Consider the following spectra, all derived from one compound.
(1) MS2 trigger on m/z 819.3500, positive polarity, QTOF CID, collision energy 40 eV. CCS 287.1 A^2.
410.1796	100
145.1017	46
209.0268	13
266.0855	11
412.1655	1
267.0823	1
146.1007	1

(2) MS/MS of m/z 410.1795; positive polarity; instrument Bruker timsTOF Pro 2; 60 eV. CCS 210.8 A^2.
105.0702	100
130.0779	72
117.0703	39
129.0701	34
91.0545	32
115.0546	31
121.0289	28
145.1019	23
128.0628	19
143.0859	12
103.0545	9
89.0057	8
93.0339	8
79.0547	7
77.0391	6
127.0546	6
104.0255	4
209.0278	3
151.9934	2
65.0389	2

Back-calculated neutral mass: 409.1714 from 819.3500 as [2M+H]+; 409.1722 from 410.1795 as [M+H]+.
{"formula": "C24H27NO3S", "fragments": "from the [2M+H]+ precursor, 410.1796 C24H28NO3S+, 266.0855 C13H16NO3S+, 209.0268 C10H9O3S+, 145.1017 C11H13+", "smiles": "Cc1ccccc1C1CC(N(C(=O)c2ccc(S(=O)(=O)C3CC3)cc2)C2CC2)C1", "name": "4-(cyclopropanesulfonyl)-N-cyclopropyl-N-[3-(2-methylphenyl)cyclobutyl]benzamide"}
